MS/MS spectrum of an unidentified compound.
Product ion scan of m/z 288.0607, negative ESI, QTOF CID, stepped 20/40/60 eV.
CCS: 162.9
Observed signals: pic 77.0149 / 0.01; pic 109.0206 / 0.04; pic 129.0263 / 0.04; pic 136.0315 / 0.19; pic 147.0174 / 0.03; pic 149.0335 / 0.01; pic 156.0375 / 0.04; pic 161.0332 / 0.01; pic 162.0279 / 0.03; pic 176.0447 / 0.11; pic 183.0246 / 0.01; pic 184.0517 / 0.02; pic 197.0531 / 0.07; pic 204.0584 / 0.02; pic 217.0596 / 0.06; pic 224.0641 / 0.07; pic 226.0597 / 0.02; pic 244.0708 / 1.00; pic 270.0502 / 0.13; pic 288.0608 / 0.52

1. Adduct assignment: [M-H]-
2. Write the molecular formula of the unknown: C11H10F3N3O3
3. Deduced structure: O=C(O)C1CC1C(=O)NCc1nccc(C(F)(F)F)n1
